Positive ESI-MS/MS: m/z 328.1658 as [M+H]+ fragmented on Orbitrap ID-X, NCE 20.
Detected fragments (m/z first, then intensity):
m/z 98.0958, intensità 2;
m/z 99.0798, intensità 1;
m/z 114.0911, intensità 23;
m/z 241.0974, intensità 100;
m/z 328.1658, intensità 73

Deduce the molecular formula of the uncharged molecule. C18H21N3O3
Label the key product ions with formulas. 241.0974 C14H13N2O2+; 114.0911 C6H12NO+
Propose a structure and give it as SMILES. n1(CCN2CCOCC2)cc(C(=O)Nc2ccccc2)ccc1=O
State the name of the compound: 1-[2-(MORPHOLIN-4-YL)ETHYL]-6-OXO-N-PHENYL-1,6-DIHYDROPYRIDINE-3-CARBOXAMIDE
